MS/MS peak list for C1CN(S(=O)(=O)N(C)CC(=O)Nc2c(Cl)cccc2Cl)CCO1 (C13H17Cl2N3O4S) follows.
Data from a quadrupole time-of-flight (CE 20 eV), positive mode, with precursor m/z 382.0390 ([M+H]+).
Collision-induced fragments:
major | 193.0649 [C6H13N2O3S+] 294.9708 [C9H9Cl2N2O3S+]
moderate | 84.0445 [C4H6NO+] 88.0758 [C4H10NO+] 266.9758 [C8H9Cl2N2O2S+] 382.0388 [C13H18Cl2N3O4S+]
minor | 129.1027 211.0753
Ion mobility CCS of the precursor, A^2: 175.4
